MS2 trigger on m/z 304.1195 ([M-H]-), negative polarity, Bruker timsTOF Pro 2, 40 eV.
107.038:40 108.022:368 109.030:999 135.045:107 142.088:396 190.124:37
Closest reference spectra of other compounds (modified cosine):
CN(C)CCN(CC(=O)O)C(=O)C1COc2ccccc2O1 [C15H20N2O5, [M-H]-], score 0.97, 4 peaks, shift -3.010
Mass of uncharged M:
305.1263
What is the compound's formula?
C16H19NO5
Main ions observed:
142.088 C7H12NO2-; 135.045 C8H7O2-; 109.030 C6H5O2-; 108.022 C6H4O2-; 107.038 C6H5NO-
Inferred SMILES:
c12ccccc1OCC(C(=O)NC1(C(=O)O)CCCCC1)O2
Best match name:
1-(2,3-dihydro-1,4-benzodioxine-2-amido)cyclohexane-1-carboxylic acid
